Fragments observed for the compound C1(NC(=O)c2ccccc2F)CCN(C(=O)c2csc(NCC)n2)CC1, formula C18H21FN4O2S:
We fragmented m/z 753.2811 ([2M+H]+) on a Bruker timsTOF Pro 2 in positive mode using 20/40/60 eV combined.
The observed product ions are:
Mass: 155.0278,238.1009,377.1442
INTENSITY: 0.195,0.088,1.000
CCS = 269.0
